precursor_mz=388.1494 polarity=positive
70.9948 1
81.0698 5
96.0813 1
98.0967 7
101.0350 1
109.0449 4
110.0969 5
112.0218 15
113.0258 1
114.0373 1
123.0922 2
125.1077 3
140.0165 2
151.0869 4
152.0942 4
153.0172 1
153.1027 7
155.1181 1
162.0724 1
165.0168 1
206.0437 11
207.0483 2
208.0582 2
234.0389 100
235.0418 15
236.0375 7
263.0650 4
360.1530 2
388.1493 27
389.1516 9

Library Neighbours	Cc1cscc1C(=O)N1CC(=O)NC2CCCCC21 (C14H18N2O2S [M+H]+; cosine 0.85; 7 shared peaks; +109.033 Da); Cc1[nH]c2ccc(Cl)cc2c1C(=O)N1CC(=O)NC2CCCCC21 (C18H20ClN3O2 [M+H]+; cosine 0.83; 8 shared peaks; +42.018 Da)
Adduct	[M+H]+
Formula	C20H22FN3O2S
Fragments	234.0389 C12H9FNOS+, 206.0437 C11H9FNS+, 112.0218 C5H6NS+
Rdbe	11
Groups	amide, lactam, benzene ring, piperazine, thiazole, aryl fluoride
Smiles	Cc1nc(Cc2ccc(F)cc2)sc1C(=O)N1CC(=O)NC2CCCCC21
Name	4-{2-[(4-fluorophenyl)methyl]-4-methyl-1,3-thiazole-5-carbonyl}-decahydroquinoxalin-2-one
Instrument	Bruker timsTOF Pro 2
Collision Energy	40 eV
Ccs	199.1
